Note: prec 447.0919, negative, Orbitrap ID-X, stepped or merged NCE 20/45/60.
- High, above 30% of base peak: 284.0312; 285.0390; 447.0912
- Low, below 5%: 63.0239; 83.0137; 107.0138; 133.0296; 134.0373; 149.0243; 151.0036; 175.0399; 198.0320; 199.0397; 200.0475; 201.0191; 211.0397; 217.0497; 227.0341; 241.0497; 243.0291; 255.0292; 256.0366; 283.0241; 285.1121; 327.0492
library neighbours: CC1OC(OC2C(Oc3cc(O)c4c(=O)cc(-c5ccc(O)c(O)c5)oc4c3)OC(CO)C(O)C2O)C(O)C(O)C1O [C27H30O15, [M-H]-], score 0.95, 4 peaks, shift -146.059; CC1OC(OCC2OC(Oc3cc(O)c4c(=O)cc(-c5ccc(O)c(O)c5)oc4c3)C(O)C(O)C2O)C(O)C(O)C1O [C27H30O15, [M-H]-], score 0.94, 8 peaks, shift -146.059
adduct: [M-H]-
formula: C21H20O11
fragments: 285.0390 C15H9O6-, 284.0312 C15H8O6-, 151.0036 C7H3O4-
neutral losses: C6H10O5 (an anhydrohexose) to 285.0390
diagnostic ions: 151.0036 = flavonoid A-ring RDA ion (1,3A-)
np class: Shikimates and Phenylpropanoids; Flavonoids
smiles: c1(O)cc(OC2OC(CO)C(O)C(O)C2O)cc2oc(-c3ccc(O)c(O)c3)cc(=O)c12
name: Cynaroside
reported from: Cynara cardunculus, Olea europaea, Daucus carota, among others
